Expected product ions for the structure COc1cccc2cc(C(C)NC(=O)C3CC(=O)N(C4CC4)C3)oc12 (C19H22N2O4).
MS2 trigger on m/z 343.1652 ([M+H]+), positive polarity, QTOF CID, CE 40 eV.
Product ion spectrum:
- s (above 30% of base peak): 175.0760
- m (5-30%): 160.0524; 91.0546; 147.0810
- w (below 5%): 144.0576; 132.0574; 115.0546; 117.0702
